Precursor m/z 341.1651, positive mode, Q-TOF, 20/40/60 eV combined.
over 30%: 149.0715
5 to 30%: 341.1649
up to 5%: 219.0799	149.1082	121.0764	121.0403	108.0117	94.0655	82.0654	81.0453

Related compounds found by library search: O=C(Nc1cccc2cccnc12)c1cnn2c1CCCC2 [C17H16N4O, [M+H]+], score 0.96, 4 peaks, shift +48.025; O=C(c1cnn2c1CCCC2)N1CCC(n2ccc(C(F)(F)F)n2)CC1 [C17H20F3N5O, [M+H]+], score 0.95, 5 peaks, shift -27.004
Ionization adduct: [M+H]+
Formula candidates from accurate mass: C12H25FN4O4S (-0.7 ppm), C15H24N4O3S (+2.7 ppm), C11H23F2N6O2P (-2.9 ppm), C17H25ClN2O3 (+7.2 ppm); 46 CHNOPSFCl formulas within 10 ppm
State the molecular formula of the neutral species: C15H24N4O3S
MS2 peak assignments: 149.0715 C8H9N2O+; 121.0403 C6H5N2O+
Functional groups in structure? amide; sulfonamide; piperidine; pyrazole
Molecular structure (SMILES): CS(=O)(=O)NCC1CCN(C(=O)c2cnn3c2CCCC3)CC1
What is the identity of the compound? N-[(1-{4H,5H,6H,7H-pyrazolo[1,5-a]pyridine-3-carbonyl}piperidin-4-yl)methyl]methanesulfonamide
